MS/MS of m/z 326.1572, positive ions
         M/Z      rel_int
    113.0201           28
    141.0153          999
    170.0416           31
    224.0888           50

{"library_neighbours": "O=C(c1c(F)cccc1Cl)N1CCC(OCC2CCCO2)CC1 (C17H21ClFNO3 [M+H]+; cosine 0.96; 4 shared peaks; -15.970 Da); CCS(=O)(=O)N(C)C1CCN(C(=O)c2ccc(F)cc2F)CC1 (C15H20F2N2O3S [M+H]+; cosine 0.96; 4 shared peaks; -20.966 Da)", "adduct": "[M+H]+", "formula": "C17H21F2NO3", "precursor_ion": "C17H22F2NO3+", "smiles": "O=C(c1ccc(F)cc1F)N1CCC(OCC2CCOC2)CC1", "instrument": "Bruker timsTOF Pro 2", "collision_energy": "40 eV", "ccs": "166.3"}
